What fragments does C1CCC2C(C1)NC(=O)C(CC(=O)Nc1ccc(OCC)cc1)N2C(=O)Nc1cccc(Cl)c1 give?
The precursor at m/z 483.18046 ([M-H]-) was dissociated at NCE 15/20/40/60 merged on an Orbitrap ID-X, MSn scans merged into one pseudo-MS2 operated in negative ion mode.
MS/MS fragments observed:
356.15968 / 0.086
330.18046 / 0.352
313.15427 / 0.344
284.11531 / 0.218
178.08649 / 0.536
151.08698 / 0.330
149.04739 / 0.193
136.07616 / 0.128
134.02421 / 0.137
107.03722 / 1.000
41.99822 / 0.543
41.00299 / 0.395
